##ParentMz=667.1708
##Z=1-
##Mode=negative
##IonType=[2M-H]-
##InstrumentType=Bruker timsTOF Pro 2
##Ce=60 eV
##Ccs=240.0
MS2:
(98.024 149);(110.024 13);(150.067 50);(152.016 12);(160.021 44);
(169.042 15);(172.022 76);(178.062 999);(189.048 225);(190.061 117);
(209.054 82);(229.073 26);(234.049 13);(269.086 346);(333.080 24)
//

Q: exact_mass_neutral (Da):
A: 334.0889
Q: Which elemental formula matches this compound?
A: C12H13F3N4O4
Q: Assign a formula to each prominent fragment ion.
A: 269.086 C11H11F2N4O2-, 189.048 C7H7F2N2O2-, 178.062 C8H8N3O2-, 172.022 C7H4F2NO2-, 98.024 C4H4NO2-
Q: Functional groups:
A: carboxylic acid, amide, lactam, pyrazole, trifluoromethyl
Q: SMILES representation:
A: O=C(O)Cn1ccc(NC(=O)C2CC(=O)N(CC(F)(F)F)C2)n1
